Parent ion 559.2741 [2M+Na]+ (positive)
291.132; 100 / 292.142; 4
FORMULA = C13H20N2O4
FRAGMENTS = 291.132 C13H20N2NaO4+
INSTRUMENT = Bruker timsTOF Pro 2
COLLISION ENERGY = 20 eV
CCS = 233.2
